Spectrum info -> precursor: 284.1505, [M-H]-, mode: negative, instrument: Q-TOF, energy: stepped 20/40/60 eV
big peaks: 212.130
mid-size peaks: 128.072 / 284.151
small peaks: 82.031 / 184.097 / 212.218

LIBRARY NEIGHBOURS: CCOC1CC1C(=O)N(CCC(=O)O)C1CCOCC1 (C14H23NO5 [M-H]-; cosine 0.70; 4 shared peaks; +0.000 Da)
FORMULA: C14H23NO5
SMILES: O1CCCC1CN(CCC(=O)O)C(=O)C1CC1OCC
NAME: 3-[1-(2-ethoxycyclopropyl)-N-[(oxolan-2-yl)methyl]formamido]propanoic acid
